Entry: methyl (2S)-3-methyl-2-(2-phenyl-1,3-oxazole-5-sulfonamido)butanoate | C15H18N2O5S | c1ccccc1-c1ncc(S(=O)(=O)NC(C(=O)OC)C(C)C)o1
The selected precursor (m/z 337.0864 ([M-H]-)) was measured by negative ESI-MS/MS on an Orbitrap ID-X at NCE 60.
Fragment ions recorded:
<peaks>
1) 144.0448 [100] "C9H6NO-"
2) 158.0480 [14]
3) 116.0499 [9] "C8H6N-"
4) 143.0605 [8]
5) 41.0028 [8] "C2HO-"
6) 117.0341 [7]
7) 175.0507 [7]
8) 118.9929 [7]
9) 63.9622 [6] "O2S-"
</peaks>
